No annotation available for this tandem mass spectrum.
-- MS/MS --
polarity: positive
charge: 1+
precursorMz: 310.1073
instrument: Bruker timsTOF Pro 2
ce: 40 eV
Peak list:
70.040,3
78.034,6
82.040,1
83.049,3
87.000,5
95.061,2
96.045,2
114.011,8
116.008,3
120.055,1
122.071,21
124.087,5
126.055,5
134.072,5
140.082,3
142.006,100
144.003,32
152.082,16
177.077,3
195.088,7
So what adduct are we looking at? [M+H]+
What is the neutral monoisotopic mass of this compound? 309.0993
Fragment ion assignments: 195.088 C8H11N4O2+, 152.082 C7H10N3O+, 142.006 C6H5ClNO+, 122.071 C6H8N3+, 114.011 C5H5ClN+
State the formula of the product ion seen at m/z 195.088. C8H11N4O2+
Seeing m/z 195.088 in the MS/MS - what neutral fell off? C5H6ClN
Which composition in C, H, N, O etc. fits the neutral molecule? C13H16ClN5O2
What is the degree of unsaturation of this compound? 8
Structure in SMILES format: Cn1cc(Cl)cc1C(=O)NCC1CCOC1c1ncn[nH]1
